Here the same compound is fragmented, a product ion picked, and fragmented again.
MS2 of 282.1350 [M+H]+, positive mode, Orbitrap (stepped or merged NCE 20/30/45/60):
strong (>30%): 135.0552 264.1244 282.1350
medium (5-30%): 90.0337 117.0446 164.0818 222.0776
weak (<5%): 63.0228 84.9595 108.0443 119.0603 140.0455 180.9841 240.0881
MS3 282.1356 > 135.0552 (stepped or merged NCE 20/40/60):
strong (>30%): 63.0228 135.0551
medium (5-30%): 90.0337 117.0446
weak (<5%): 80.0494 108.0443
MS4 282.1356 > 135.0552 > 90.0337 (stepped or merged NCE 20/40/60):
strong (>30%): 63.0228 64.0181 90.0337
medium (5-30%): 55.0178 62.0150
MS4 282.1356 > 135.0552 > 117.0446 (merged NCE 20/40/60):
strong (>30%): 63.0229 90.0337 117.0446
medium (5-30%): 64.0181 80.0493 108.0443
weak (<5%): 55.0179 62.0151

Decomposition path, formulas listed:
C15H16N5O+ -(C8H9N3)-> C7H7N2O+ -(CH3NO)-> C6H4N+
C15H16N5O+ -(C8H9N3)-> C7H7N2O+ -(H2O)-> C7H5N2+
Q: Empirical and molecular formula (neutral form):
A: C15H15N5O
Q: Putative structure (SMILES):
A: Cc1nc(C(=O)Nc2cc3n(n2)CCCC3)ccc1C#N
